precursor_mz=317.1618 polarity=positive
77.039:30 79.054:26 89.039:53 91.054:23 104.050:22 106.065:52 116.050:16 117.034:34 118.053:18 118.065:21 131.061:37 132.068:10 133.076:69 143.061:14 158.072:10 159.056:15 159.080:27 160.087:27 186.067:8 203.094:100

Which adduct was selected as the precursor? [M+H]+. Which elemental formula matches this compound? C16H20N4O3. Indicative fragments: 77.039 = phenyl. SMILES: Cc1cc(C(=O)NC2(CO)CCOCC2)ccc1-n1cncn1. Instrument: Bruker timsTOF Pro 2. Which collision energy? 60 eV. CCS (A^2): 190.9.
